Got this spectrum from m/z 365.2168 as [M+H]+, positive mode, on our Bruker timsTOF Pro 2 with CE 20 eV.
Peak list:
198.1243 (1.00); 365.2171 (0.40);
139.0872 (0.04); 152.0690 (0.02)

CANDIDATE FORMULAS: C17H32O8 (-0.5 ppm), C16H27F3N4O2 (+2.5 ppm), C18H30F2O5 (+9.3 ppm); 39 CHNOPSFCl formulas within 10 ppm
FORMULA: C16H27F3N4O2
SMILES: CNC(=O)CN1CCC(NC(=O)N2CCC(C(F)(F)F)C2(C)C)CC1
NAME: 2,2-dimethyl-N-{1-[(methylcarbamoyl)methyl]piperidin-4-yl}-3-(trifluoromethyl)pyrrolidine-1-carboxamide
